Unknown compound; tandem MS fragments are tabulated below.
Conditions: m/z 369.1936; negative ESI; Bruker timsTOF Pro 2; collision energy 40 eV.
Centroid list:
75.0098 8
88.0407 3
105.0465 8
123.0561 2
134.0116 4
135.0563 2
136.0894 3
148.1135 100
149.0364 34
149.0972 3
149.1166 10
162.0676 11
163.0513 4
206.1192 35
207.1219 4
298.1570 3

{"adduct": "[M-H]-", "precursor_ion": "C20H25N4O3-", "formula": "C20H26N4O3", "groups": "amide; lactam; benzene ring; morpholine; pyrazole", "smiles": "CCc1ccc(CC)c(NC(=O)C2OCC(=O)N(C)C2c2cnn(C)c2)c1"}
